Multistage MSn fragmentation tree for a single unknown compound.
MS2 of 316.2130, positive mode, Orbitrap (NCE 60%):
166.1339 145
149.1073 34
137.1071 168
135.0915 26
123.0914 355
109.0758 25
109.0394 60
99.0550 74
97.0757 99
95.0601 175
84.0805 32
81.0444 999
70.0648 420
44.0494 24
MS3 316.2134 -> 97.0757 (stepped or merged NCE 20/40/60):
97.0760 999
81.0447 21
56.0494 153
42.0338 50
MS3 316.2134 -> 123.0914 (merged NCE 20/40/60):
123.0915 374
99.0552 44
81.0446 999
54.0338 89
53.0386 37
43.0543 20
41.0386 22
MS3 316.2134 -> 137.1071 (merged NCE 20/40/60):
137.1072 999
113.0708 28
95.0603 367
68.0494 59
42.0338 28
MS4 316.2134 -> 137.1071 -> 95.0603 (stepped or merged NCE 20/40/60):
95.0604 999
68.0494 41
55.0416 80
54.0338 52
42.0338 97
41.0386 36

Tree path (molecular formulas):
C17H26N5O+ -(C12H17N3O)-> C5H9N2+
C17H26N5O+ -(C10H15N3O)-> C7H11N2+
C17H26N5O+ -(C9H13N3O)-> C8H13N2+ -(C3H6)-> C5H7N2+
Precursor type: [M+H]+. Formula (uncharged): C17H25N5O. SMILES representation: c1(C2CCCN(C(=O)Cc3ccn(C(C)C)n3)C2)ccnn1C.
